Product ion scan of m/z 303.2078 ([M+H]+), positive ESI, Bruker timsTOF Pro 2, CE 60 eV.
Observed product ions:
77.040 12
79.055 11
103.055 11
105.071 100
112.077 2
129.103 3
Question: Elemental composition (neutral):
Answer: C18H26N2O2
Question: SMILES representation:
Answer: CCC(Cc1cccc(C)c1)C(=O)N1CCOC2CNCC21
